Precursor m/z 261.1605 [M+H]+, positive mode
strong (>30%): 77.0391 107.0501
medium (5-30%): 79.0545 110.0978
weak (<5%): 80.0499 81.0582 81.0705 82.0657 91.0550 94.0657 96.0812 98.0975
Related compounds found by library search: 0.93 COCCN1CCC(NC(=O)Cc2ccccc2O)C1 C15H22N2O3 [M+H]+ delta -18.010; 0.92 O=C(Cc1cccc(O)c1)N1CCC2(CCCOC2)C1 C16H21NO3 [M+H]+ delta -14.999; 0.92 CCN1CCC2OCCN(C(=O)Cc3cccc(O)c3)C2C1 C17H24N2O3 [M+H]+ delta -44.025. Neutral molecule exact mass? 260.1525. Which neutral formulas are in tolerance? C8H20N8S (+0.2 ppm), C15H20N2O2 (+2.9 ppm), C14H25ClO2 (-4.2 ppm); 8 CHNOPSFCl formulas within 10 ppm. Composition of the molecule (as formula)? C15H20N2O2. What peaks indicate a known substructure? 91.0550 = benzyl/tropylium, 77.0391 = phenyl. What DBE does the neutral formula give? 7. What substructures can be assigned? amide; phenol; secondary amine; benzene ring; pyrrolidine. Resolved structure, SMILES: O=C(Cc1cccc(O)c1)N1CCC2(CCNC2)C1. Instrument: Bruker timsTOF Pro 2. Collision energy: 60 eV.
